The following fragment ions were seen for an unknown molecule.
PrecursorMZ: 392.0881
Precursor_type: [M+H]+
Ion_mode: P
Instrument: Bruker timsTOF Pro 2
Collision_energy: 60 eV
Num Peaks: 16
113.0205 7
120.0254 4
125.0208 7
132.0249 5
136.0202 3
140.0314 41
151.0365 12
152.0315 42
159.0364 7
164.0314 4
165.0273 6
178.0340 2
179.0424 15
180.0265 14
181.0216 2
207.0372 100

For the [M+H]+ case the neutral comes to 392.0881 - 1.0073 = 391.0808 Da.
Elemental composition C18H15F2N3O3S (+1.5 ppm, RDBE 12), picked from 169 formulas within 10 ppm.
So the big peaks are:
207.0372 C10H5F2N2O+, loss of C8H11NO2S
179.0424 C9H5F2N2+, loss of C9H11NO3S
164.0314 C9H4F2N+, loss of C9H12N2O3S
113.0205 C6H3F2+, loss of C12H13N3O3S
Substructures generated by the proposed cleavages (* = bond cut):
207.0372 *C(=O)c1cnn(-c2ccc(F)cc2F)c1
179.0424 *c1cnn(-c2ccc(F)cc2F)c1
113.0205 *c1ccc(F)cc1F
These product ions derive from Cc1cc(S(C)(=O)=O)ccc1NC(=O)c1cnn(-c2ccc(F)cc2F)c1, molecular formula C18H15F2N3O3S.
